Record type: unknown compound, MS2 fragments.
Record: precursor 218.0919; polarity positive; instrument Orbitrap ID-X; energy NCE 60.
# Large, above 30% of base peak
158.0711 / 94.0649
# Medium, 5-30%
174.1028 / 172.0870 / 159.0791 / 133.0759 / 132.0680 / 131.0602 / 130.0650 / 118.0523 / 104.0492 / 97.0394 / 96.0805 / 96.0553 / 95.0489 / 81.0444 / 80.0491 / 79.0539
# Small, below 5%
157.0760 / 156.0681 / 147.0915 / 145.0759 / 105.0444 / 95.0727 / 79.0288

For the [M+H]+ case the neutral comes to 218.0919 - 1.0073 = 217.0846 Da.
Against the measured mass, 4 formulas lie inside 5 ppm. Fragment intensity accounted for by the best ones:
C6H12ClN7 +1.6 ppm, 25%
C11H11N3O2 -2.3 ppm, 100%
C6H11F4N3O +3.7 ppm, 37%
With C11H11N3O2, the peak at m/z 104.0492 becomes C7H6N+; with C6H11F4N3O it stays unassigned.
Formula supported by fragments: C11H11N3O2, -2.3 ppm, RDBE 8.
Assigned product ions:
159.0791 C9H9N3+, loss of C2H3O2
158.0711 C9H8N3+, loss of C2H4O2
104.0492 C7H6N+, loss of C4H6N2O2
94.0649 C6H8N+, loss of C5H4N2O2
81.0444 C4H5N2+, loss of C7H7NO2
80.0491 C5H6N+, loss of C6H6N2O2
79.0539 C6H7+, loss of C5H5N3O2
Give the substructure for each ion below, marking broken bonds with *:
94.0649 *c1cc(C)n(*)c1C
81.0444 *c1ncccn1
Compound: Cc1cc(C(=O)O)c(C)n1-c1ncccn1; Formula: C11H11N3O2
